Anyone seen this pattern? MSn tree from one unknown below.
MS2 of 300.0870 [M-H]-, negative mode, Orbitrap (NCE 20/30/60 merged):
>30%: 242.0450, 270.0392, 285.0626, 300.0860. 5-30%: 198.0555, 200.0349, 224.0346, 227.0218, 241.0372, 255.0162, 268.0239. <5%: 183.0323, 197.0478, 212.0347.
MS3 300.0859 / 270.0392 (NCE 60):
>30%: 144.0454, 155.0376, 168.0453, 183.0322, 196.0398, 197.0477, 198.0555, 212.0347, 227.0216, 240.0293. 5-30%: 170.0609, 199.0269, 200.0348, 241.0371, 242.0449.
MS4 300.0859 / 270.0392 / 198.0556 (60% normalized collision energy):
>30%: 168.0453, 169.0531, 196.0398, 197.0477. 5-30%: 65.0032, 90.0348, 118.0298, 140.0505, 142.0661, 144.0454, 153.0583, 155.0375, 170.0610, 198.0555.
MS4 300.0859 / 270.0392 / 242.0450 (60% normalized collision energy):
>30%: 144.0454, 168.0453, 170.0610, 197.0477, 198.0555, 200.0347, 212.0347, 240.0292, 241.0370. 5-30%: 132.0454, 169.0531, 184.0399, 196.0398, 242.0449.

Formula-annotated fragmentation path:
C16H14NO5-, minus C2H6 gives C14H8NO5-, minus CO gives C13H8NO4-
Formula:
C16H15NO5
Can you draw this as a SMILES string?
COc1cc2c(c(O)c1OC)c(=O)c1cccc(O)c1n2C
Name:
1,5-dihydroxy-2,3-dimethoxy-10-methyl-9-acridone
